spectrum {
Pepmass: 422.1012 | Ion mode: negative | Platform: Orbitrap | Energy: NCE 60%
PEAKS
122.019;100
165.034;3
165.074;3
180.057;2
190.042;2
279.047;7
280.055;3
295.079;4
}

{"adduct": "[M-H]-", "neutral_mass": "423.1087", "formula": "C19H22FN3O3S2", "groups": "amide; aniline nitrogen; sulfonamide; thioether; benzene ring; aryl fluoride", "smiles": "CC(C)Sc1ccc(CC(=O)Nc2cc3c(cc2F)N(C)S(=O)(=O)N3C)cc1"}
